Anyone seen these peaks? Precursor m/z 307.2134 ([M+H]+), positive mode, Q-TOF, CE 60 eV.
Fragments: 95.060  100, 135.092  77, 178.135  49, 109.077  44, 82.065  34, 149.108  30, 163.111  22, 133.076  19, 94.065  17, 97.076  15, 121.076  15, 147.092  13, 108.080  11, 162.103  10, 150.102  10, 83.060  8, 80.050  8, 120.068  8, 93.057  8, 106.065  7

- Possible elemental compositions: C16H26N4O2 (+1.8 ppm), C14H31N2O3P (-3.6 ppm), C15H30O6 (+6.2 ppm), C13H30N4O2S (-9.2 ppm); 11 CHNOPSFCl formulas within 10 ppm
- Give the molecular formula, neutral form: C16H26N4O2
- What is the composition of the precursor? C16H27N4O2+
- Annotate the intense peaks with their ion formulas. 178.135 C10H16N3+, 135.092 C8H11N2+, 95.060 C5H7N2+
- Functional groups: amide; tertiary amine; piperidine; pyrazole
- SMILES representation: Cc1cc(C2CCCN(CC(=O)NC3CCOCC3)C2)n[nH]1
- Any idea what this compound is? 2-[3-(5-methyl-1H-pyrazol-3-yl)piperidin-1-yl]-N-(oxan-4-yl)acetamide
